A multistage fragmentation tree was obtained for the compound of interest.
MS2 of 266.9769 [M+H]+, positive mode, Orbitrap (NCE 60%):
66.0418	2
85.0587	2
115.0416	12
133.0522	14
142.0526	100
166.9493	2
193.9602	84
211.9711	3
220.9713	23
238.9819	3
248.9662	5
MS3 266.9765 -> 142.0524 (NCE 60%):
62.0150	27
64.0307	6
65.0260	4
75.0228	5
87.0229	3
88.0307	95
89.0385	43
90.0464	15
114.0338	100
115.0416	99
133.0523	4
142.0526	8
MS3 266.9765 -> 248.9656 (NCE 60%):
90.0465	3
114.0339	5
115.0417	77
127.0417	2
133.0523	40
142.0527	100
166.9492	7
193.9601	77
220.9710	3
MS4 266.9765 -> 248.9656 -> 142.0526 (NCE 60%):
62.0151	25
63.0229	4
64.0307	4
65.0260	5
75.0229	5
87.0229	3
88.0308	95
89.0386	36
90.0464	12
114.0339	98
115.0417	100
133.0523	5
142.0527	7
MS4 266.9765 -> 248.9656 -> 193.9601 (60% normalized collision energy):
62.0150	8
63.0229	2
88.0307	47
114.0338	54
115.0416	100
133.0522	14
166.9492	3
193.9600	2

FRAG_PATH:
C10H8BrN2O2+ -(CH2BrO2)-> C9H6N2+
C10H8BrN2O2+ -(H2O)-> C10H6BrN2O+ -(CBrO)-> C9H6N2+
C10H8BrN2O2+ -(H2O)-> C10H6BrN2O+ -(C2HNO)-> C8H5BrN+
- Provide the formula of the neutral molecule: C10H7BrN2O2
- Deduced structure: O=C(O)c1cccc(-n2cc(Br)cn2)c1
